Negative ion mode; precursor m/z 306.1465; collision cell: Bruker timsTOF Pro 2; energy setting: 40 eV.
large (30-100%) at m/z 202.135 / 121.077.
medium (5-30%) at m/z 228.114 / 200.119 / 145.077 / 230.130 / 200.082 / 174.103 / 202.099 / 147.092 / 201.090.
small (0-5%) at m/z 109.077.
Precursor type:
[M-H]-
Deduce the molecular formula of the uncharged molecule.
C15H21N3O4
Deduced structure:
CCc1nnc(C)cc1C(=O)N1CCCC1(COC)C(=O)O
